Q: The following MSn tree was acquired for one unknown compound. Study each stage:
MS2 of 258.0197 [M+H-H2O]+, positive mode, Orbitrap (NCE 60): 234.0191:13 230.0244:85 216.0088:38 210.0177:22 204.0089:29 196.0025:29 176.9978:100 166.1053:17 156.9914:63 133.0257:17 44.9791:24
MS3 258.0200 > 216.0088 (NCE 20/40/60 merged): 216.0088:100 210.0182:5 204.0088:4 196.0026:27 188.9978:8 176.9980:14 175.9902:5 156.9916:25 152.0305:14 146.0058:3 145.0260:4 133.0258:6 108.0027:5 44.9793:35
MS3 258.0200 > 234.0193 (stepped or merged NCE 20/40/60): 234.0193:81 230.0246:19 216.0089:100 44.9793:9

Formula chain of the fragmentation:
C11H7F3NOS+ -(C2H2O)-> C9H5F3NS+
C11H7F3NOS+ -(C2)-> C9H7F3NOS+
Q: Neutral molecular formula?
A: C11H8F3NO2S
Q: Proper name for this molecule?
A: 3-[5-(trifluoromethyl)-1,3-benzothiazol-2-yl]propanoic acid
Q: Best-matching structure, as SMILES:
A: FC(F)(F)c1ccc2sc(CCC(=O)O)nc2c1
